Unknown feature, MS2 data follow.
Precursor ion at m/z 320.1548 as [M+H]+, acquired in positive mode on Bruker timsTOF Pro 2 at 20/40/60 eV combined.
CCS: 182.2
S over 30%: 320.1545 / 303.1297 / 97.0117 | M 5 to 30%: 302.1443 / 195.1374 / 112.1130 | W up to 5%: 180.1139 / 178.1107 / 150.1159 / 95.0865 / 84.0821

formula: C15H21N5OS
smiles: CC(N)C1CCCCN1C(=O)c1cn(Cc2cccs2)nn1
